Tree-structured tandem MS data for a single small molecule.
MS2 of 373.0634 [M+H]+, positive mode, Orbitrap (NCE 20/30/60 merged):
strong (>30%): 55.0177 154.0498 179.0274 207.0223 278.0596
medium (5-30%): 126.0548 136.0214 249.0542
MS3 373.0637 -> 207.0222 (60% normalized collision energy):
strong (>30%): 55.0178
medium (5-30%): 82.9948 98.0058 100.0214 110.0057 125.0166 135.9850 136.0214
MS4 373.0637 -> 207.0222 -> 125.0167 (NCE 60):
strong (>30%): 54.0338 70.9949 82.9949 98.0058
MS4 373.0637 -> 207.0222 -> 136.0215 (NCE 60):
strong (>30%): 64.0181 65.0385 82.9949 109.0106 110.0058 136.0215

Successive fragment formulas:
C13H17N4O5S2+ -(C4H10N2O3S)-> C9H7N2O2S+ -(C4H2O2)-> C5H5N2S+
- Predicted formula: C13H16N4O5S2
- Structure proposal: CS(=O)(=O)NC(=O)CCNC(=O)CCc1nc(-c2ccsc2)no1
